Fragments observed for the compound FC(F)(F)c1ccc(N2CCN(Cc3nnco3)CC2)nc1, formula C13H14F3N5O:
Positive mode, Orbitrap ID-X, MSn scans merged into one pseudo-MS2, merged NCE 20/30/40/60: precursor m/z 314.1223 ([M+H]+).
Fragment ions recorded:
large (30-100%): [244.1056 [C11H13F3N3+]	215.0791 [C10H10F3N2+]	189.0633 [C8H8F3N2+]	164.0317]
medium (5-30%): [314.1221 [C13H15F3N5O+]	200.0555	187.0477 [C8H6F3N2+]	162.0524	146.0211 [C6H3F3N+]	82.0650 [C5H8N+]	56.0494 [C3H6N+]]
small (0-5%): [213.0634 [C10H8F3N2+]]
